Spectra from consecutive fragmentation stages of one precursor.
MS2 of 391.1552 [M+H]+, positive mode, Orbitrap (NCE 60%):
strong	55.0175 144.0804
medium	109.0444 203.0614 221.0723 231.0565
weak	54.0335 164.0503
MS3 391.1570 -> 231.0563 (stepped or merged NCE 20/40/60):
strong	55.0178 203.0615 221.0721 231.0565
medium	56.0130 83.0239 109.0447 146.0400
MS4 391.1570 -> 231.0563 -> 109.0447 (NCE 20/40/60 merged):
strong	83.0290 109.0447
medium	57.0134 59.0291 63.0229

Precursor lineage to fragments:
C22H20FN4O2+ -(C10H12N2)-> C12H8FN2O2+
Assigned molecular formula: C22H19FN4O2. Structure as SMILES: O=C(Cn1cnc(-c2ccc(F)cc2)cc1=O)NCCc1c[nH]c2ccccc12.
